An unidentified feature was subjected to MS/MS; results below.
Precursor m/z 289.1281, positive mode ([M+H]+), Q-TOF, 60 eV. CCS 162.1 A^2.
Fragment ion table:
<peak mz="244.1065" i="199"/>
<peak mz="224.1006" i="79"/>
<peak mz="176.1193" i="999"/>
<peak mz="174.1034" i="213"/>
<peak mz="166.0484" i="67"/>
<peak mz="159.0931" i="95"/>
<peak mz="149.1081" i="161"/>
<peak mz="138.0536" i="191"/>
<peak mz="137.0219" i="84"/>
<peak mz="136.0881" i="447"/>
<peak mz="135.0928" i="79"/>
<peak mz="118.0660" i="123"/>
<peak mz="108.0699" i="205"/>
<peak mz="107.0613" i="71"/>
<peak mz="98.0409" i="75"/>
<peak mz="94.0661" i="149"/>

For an [M+H]+ ion, the uncharged species has mass 289.1281 - 1.0073 = 288.1208 Da.
Taking C12H15F3N4O from the 31 candidates at 10 ppm (+3.6 ppm error, RDBE 6).
Here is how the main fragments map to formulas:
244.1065 C11H13F3N3+, loss of formamide (or NH3 + CO) (CH3NO)
166.0484 C6H7F3NO+, loss of C6H9N3
138.0536 C5H7F3N+, loss of C7H9N3O
137.0219 C5H4F3O+, loss of C7H12N4
Identified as NC(=O)C1CN(c2cc(C)nc(C)n2)CC1C(F)(F)F (molecular formula C12H15F3N4O).
